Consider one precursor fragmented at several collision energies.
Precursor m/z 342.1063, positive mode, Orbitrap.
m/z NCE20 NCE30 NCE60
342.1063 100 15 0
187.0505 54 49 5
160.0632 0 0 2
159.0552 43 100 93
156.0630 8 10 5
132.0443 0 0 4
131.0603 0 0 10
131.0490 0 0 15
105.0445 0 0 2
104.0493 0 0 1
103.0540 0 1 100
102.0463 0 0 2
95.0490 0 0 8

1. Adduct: [M+H]+
2. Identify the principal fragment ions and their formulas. 187.0505 C10H7N2O2+, 159.0552 C9H7N2O+, 156.0630 C5H9F3NO+
3. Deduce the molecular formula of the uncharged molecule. C15H14F3N3O3
4. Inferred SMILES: O=C(Cc1n[nH]c(=O)c2ccccc12)N1CCOC(C(F)(F)F)C1
